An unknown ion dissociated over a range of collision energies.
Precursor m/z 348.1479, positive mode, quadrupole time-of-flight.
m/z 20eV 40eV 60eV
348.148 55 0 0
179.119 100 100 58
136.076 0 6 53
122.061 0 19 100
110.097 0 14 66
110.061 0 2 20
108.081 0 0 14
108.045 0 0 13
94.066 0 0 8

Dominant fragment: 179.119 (C10H15N2O+) at low energy, 122.061 (C7H8NO+) at high energy.
Question: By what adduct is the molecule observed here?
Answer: [M+H]+
Question: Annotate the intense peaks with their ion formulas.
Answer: 179.119 C10H15N2O+, 136.076 C8H10NO+, 122.061 C7H8NO+, 110.097 C7H12N+, 110.061 C6H8NO+, 108.081 C7H10N+, 108.045 C6H6NO+
Question: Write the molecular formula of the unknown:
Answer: C18H22ClN3O2
Question: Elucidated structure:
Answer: Cc1c(Cl)cccc1NC(=O)C(C)N1CCC(c2ncco2)CC1
